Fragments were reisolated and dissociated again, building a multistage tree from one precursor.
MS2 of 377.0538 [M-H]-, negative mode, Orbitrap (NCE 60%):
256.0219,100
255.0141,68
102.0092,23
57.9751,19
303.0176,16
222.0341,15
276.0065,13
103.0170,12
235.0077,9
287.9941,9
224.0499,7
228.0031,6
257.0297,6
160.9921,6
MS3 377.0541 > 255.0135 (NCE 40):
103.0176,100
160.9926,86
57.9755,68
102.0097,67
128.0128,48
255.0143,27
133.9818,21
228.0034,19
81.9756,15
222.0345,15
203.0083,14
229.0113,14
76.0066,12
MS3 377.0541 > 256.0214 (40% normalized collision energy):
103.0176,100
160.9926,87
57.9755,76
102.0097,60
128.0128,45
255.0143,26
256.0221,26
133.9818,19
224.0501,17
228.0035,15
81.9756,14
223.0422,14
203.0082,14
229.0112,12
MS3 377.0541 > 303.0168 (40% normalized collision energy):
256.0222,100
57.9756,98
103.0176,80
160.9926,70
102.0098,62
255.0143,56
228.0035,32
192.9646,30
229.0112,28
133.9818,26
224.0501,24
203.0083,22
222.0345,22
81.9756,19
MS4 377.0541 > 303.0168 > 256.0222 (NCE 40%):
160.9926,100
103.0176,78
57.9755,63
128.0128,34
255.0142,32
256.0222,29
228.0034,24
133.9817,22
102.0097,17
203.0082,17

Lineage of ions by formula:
C16H14FN4O2S2- -(C4H10O2S)-> C12H4FN4S-
C16H14FN4O2S2- -(C7H4FN)-> C9H10N3O2S2-
C16H14FN4O2S2- -(C3H6O2)-> C13H8FN4S2- -(CH3S)-> C12H5FN4S-
FORMULA	C16H15FN4O2S2
SMILES	n1c(SC)nc2sc(C(=O)OCC)c(N)c2c1Nc1ccc(F)cc1
